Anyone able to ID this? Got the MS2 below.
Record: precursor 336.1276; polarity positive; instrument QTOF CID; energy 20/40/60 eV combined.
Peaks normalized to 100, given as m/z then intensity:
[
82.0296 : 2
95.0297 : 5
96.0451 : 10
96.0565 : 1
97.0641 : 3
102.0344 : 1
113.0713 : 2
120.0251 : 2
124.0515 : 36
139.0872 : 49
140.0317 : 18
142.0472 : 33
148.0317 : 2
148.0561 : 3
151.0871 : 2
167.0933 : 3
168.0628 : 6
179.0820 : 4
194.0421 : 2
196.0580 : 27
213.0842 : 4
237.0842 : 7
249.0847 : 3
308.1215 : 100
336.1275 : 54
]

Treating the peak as [M+H]+ leaves a neutral of 336.1276 - 1.0073 = 335.1203 Da.
58 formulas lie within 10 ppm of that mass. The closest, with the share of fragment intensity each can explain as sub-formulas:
C12H16F3N5O3 -0.6 ppm, 100%
C13H20F2N3O3P -2.1 ppm, 99%
C15H15F2N5O2 +2.8 ppm, 100%
Coverage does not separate C15H15F2N5O2 from C12H16F3N5O3; the formula is C15H15F2N5O2 (+2.8 ppm, RDBE 10).
The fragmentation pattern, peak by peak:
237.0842 C12H11F2N2O+, loss of C3H5N3O
213.0842 C10H11F2N2O+, loss of C5H5N3O
196.0580 C10H8F2NO+, loss of C5H8N4O
168.0628 C9H8F2N+, loss of C6H8N4O2
167.0933 C7H11N4O+, loss of C8H5F2NO
142.0472 C7H6F2N+, loss of C8H10N4O2
140.0317 C7H4F2N+, loss of C8H12N4O2
Spectrum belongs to N-[1-(2,6-difluorophenyl)-2-oxopyrrolidin-3-yl]-2-(1-methyl-1H-1,2,3-triazol-5-yl)acetamide (C15H15F2N5O2); structure given as Cn1nncc1CC(=O)NC1CCN(c2c(F)cccc2F)C1=O.
